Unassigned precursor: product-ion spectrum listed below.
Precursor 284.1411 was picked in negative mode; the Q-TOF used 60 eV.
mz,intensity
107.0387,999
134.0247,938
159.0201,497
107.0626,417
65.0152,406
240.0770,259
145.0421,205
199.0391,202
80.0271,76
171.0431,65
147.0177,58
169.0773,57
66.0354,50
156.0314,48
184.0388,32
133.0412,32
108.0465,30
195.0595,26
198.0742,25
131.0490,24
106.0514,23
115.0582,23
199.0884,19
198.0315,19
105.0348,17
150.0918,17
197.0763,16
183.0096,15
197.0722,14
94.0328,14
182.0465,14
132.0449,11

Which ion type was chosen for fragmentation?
[M-H]-
neutral_monoisotopic_mass:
285.1477
Looking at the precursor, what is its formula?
C16H18N3O2-
Assign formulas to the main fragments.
240.0770 C13H10N3O2-; 199.0391 C10H5N3O2-; 134.0247 C7H4NO2-; 133.0412 C7H5N2O-; 107.0626 C6H7N2-; 107.0387 C6H5NO-; 80.0271 C3H2N3-; 65.0152 C3HN2-
Which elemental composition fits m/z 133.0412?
C7H5N2O-
Determine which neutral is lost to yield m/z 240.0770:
C3H8
What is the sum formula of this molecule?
C16H19N3O2
Rings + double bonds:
9
Functional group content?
amide; benzene ring; pyrazole
Compound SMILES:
CCCOc1cccc(NC(=O)c2cc(C3CC3)[nH]n2)c1
